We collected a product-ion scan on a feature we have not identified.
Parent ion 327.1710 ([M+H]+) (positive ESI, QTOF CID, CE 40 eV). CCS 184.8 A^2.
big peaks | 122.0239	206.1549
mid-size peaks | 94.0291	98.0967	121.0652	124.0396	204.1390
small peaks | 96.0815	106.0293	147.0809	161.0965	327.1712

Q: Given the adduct [M+H]+, what is the neutral mass? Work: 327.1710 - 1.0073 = 326.1637 Da.
Exam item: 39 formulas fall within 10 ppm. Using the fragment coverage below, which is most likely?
C16H23FN2O4 -1.4 ppm, 98%
C19H22N2O3 +2.1 ppm, 98%
C13H23N6O2P +5.3 ppm, 98%
Result: C19H22N2O3 (+2.1 ppm, RDBE 10). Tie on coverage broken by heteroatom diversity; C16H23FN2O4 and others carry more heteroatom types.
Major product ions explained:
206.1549 C13H20NO+, loss of C6H3NO2
204.1390 C13H18NO+, loss of C6H5NO2
147.0809 C10H11O+, loss of C9H12N2O2
124.0396 C6H6NO2+, loss of C13H17NO
122.0239 C6H4NO2+, loss of C13H19NO
121.0652 C8H9O+, loss of C11H14N2O2; methoxybenzyl
98.0967 C6H12N+, loss of C13H11NO3
96.0815 C6H10N+, loss of C13H13NO3
94.0291 C5H4NO+, loss of C14H19NO2
Assign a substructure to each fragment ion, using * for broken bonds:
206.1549 *N1CCC(Cc2ccc(OC)cc2)CC1
204.1390 *N1CCC(Cc2ccc(OC)cc2)CC1
124.0396 *C(=O)c1ccc(O)nc1
122.0239 *C(=O)c1ccc(O)nc1
The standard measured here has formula C19H22N2O3 and structure COc1ccc(CC2CCN(C(=O)c3ccc(O)nc3)CC2)cc1.
